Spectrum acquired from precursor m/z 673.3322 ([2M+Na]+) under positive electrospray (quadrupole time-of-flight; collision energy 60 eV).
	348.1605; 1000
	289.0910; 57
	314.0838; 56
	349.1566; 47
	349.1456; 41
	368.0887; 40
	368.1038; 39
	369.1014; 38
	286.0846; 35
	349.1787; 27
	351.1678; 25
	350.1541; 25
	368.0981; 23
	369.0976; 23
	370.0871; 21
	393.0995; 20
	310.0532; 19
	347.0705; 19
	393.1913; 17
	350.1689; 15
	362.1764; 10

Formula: C17H27NO3S
Precursor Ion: C34H54N2NaO6S2+
Groups: sulfonamide; benzene ring
Smiles: CC(C)(C)C(NS(=O)(=O)CC1CCOCC1)c1ccccc1
